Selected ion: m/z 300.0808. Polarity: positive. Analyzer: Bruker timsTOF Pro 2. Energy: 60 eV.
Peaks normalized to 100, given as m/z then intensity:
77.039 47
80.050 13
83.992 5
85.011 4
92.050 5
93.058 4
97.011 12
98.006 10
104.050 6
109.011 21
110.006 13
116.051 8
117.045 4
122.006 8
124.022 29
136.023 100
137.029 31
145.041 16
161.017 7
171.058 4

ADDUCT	[M+H]+
PRECURSOR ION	C15H14N3O2S+
FRAGMENTS	145.041 C8H5N2O+, 136.023 C7H6NS+, 124.022 C6H6NS+, 109.011 C6H5S+, 77.039 C6H5+
FORMULA	C15H13N3O2S
RDBE	11
GROUPS	benzene ring; thiazole
SMILES	n1oc(-c2cnc(C3CCCO3)s2)nc1-c1ccccc1
